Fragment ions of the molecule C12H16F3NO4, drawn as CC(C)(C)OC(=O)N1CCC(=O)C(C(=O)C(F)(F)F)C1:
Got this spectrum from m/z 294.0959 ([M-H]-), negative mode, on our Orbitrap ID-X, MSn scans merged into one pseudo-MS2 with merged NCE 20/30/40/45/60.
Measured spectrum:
294.0951:100 <C12H15F3NO4->
68.9957:66 <CF3->
194.0430:38 <C7H7F3NO2->
159.0324:29
124.0403:29 <C6H6NO2->
123.0060:28 <C4H2F3O->
41.9980:28 <CNO->
165.0166:9 <C6H4F3O2->
